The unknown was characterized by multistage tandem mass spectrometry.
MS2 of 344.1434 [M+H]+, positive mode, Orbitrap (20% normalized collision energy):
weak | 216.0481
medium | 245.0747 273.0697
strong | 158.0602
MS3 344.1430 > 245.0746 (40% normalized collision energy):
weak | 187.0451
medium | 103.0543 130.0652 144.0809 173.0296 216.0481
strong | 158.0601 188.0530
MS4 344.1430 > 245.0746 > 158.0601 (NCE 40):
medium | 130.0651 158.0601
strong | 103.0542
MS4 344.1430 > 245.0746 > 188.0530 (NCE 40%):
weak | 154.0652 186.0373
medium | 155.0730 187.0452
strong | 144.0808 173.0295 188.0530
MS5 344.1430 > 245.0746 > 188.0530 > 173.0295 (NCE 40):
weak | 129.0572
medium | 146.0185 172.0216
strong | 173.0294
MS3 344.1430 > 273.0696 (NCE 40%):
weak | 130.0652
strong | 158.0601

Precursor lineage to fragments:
C18H22N3O2S+ -(C5H9NO)-> C13H13N2OS+ -(C3H5NS)-> C10H8NO+
C18H22N3O2S+ -(C5H9NO)-> C13H13N2OS+ -(C2H3NO)-> C11H10NS+ -(CH3)-> C10H7NS+
C18H22N3O2S+ -(C4H9N)-> C14H13N2O2S+
{"formula": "C18H21N3O2S", "smiles": "Cc1cccc2cc(C(=O)N3CSCC3C(=O)NCC3CC3)[nH]c12"}
